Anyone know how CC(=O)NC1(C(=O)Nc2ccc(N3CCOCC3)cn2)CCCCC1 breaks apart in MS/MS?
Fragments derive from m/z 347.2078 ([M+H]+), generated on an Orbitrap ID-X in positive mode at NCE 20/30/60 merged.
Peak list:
{"mzs": [81.0697, 95.0602, 96.0680, 98.0963, 140.1069, 168.1019, 180.1131, 181.0971, 204.1131, 206.0924, 329.1969, 347.2074], "intensities": [4, 8, 11, 86, 28, 4, 57, 47, 25, 4, 100, 31]}
